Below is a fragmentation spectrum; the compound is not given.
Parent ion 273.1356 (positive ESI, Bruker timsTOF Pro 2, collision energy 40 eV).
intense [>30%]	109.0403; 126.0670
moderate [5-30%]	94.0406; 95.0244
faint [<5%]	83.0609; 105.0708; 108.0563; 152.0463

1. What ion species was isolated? [M+H]+
2. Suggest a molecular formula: C14H16N4O2
3. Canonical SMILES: COc1nccc(NC(=O)NC(C)c2ccccc2)n1
